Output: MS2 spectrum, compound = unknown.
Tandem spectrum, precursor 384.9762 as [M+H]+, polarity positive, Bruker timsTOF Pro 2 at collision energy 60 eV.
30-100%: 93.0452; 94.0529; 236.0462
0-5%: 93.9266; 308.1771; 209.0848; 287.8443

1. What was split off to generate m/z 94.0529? C8H5BrFN2O2S
2. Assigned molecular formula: C13H10BrFN4O2S
3. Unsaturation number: 10
4. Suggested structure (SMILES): CN(Cc1cnccn1)S(=O)(=O)c1cc(Br)c(C#N)cc1F
